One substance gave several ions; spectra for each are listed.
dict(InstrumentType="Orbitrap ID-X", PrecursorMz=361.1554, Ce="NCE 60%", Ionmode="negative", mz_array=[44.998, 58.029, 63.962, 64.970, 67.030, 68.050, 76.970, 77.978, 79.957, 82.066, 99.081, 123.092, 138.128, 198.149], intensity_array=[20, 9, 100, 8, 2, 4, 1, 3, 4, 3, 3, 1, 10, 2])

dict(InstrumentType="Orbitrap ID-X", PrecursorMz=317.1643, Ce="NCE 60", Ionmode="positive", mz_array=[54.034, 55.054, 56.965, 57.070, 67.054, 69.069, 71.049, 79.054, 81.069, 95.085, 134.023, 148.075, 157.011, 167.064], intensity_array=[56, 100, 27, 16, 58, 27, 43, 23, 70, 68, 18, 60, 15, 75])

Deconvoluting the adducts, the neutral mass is 316.1572 from 361.1554 as [M+HCOO]-, 316.1570 from 317.1643 as [M+H]+.
{"formula": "C13H24N4O3S", "fragments": "from the [M+H]+ precursor, 95.085 C7H11+; 81.069 C6H9+; 67.054 C5H7+; 55.054 C4H7+; 54.034 C3H4N+", "smiles": "n1(C)cc(S(=O)(=O)NC2CCOC(C(CC)CC)C2)nn1"}
